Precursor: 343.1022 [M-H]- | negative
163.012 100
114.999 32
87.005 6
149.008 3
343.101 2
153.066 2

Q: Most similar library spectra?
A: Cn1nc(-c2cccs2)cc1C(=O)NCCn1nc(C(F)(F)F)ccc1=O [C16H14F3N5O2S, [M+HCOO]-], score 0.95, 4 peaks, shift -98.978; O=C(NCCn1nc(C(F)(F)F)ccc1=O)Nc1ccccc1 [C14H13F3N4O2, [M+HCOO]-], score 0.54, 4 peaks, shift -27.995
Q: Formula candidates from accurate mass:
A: C14H15F3N4O3 (-0.4 ppm), C11H22ClFN4O3S (+2.8 ppm), C17H14F2N4O2 (+2.9 ppm); 43 CHNOPSFCl formulas within 5 ppm
Q: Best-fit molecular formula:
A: C14H15F3N4O3
Q: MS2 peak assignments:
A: 163.012 C5H2F3N2O-
Q: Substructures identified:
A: amide; trifluoromethyl
Q: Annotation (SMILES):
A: Cc1noc(C)c1CC(=O)NCCn1nc(C(F)(F)F)ccc1=O
Q: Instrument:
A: Orbitrap ID-X
Q: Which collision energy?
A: stepped or merged NCE 15/20/60
